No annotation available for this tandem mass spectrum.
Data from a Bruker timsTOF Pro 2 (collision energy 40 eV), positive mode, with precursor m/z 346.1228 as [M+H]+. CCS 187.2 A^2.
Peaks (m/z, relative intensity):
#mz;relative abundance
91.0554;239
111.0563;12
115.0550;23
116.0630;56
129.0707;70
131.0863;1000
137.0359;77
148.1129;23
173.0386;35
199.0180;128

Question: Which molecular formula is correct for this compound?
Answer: C17H19N3O3S
Question: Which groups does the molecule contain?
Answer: sulfone, urea, benzene ring, pyridine
Question: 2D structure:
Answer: CCC1c2ccccc2CN1C(=O)Nc1cc(S(C)(=O)=O)ccn1
